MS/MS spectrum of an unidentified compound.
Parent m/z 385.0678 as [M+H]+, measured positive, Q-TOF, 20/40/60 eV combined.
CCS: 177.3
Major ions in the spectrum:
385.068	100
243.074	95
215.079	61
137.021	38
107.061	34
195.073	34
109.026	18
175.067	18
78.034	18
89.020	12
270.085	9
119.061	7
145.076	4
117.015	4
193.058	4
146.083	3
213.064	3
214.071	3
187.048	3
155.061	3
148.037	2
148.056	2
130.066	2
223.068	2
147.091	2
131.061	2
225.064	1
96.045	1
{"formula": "C16H12ClF3N4O2", "groups": "pyridine, pyrrolidine, furan, trifluoromethyl, aryl chloride", "smiles": "FC(F)(F)C1(c2nc(-c3ccc(Cl)o3)no2)CCN(c2ccccn2)C1"}
